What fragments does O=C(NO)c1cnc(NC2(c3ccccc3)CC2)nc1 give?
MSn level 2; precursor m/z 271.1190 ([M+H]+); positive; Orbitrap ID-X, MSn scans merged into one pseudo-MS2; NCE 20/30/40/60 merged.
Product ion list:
Major [>30%]:
91.054 [C7H7+] 115.054 [C9H7+] 117.070 [C9H9+] 271.120 [C14H15N4O2+]
Moderate [5-30%]:
55.029 63.023 65.039 82.040 89.039 [C7H5+] 137.046 [C5H5N4O+] 155.057 [C5H7N4O2+] 168.077 175.062 [C8H7N4O+]
Minor [<5%]:
104.050 [C7H6N+] 110.035 [C4H4N3O+] 211.111 [C13H13N3+]
